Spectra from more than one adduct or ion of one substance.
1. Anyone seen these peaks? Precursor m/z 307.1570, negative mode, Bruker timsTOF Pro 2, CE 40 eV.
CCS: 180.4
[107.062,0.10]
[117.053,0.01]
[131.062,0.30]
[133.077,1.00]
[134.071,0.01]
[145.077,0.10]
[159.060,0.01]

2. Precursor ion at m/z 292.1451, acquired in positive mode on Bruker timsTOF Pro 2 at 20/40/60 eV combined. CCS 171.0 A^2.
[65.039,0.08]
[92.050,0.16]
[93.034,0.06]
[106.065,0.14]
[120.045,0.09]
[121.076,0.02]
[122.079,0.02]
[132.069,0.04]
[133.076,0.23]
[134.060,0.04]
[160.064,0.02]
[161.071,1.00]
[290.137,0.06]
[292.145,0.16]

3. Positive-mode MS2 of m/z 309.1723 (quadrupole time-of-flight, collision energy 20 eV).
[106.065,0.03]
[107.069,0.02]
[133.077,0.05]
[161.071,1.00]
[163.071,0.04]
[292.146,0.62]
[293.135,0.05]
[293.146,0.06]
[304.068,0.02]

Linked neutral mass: 308.1643 from 307.1570 as [M-H]-, 308.1644 from 292.1451 as [M+H-NH3]+, 308.1650 from 309.1723 as [M+H]+
1. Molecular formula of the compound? C18H20N4O
2. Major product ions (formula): from the [M-H]- precursor, 145.077 C9H9N2-; 133.077 C8H9N2-; 131.062 C8H7N2-; 107.062 C6H7N2-
3. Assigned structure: Cc1ncc(C(=O)NC2Cc3ccccc3C2N)c(C2CC2)n1
